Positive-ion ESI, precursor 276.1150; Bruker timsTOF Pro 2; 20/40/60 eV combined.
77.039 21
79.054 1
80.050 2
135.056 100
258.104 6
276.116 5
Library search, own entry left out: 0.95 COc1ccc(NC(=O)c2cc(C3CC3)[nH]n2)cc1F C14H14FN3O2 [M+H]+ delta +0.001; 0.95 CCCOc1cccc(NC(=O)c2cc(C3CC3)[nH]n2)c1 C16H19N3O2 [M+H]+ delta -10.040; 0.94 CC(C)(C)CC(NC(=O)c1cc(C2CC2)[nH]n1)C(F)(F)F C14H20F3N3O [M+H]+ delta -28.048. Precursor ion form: [M+H]+. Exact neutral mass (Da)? 275.1070. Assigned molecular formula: C14H14FN3O2. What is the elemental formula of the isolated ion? C14H15FN3O2+. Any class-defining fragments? 77.039 = phenyl. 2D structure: COc1cc(F)ccc1NC(=O)c1cc(C2CC2)[nH]n1.
